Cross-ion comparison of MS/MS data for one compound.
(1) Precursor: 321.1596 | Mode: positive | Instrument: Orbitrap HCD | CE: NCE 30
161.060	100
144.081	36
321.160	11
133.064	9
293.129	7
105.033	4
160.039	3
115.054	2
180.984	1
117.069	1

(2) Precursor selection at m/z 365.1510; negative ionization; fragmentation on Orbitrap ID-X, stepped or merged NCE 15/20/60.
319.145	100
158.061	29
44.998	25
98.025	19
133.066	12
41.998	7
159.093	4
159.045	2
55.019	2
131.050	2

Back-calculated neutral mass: 320.1523 from 321.1596 as [M+H]+; 320.1528 from 365.1510 as [M+HCOO]-.
- Molecular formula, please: C20H20N2O2
- For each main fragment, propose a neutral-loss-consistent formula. from the [M+H]+ precursor, 161.060 C10H9O2+, 144.081 C10H10N+, 133.064 C9H9O+, 105.033 C7H5O+
- What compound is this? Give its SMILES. C(CC(=O)NCCc1c[nH]c2ccccc12)C(=O)c1ccccc1
